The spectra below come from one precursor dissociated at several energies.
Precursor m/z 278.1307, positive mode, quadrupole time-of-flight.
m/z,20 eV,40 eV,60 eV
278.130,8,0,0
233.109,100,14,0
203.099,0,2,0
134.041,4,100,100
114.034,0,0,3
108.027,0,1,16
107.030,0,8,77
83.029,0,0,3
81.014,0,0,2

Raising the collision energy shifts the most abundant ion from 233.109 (C13H14FN2O+) to 134.041 (C8H5FN+).
adduct	[M+H]+
formula	C14H16FN3O2
smiles	CC1OCCN(Cc2ccc(C#N)c(F)c2)C1C(N)=O
